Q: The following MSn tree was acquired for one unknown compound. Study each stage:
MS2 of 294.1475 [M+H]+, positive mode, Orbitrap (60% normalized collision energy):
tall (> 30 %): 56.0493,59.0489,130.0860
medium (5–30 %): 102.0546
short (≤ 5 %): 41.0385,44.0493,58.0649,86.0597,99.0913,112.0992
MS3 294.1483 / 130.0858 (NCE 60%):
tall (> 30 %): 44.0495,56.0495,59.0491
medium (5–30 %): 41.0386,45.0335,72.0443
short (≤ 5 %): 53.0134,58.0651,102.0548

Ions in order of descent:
C11H24N3O4S+, minus C5H12N2O2S gives C6H12NO2+
FORMULA	C11H23N3O4S
SMILES	CCOCC(=O)NCCN1CCN(S(C)(=O)=O)CC1
